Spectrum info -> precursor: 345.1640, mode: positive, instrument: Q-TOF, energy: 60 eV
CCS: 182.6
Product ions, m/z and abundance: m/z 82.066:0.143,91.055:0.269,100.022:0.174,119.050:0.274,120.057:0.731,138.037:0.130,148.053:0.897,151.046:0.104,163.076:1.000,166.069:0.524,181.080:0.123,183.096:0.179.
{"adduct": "[M+H]+", "diagnostic_ions": "91.055 = benzyl/tropylium", "formula": "C19H24N2O2S", "rdbe": "9", "smiles": "Cc1cnc(C2CCN(C(=O)c3ccc(C(C)C)cc3O)CC2)s1"}
